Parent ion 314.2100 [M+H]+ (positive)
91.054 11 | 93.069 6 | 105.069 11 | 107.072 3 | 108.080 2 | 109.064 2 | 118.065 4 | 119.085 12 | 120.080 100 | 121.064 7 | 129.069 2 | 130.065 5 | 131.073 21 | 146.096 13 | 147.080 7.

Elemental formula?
C20H27NO2
Rings/DBs:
8
Q: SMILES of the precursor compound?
Cc1ccc(NCC(O)COc2cc(C)ccc2C(C)C)cc1
Instrument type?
Orbitrap ID-X
Energy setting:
NCE 60%
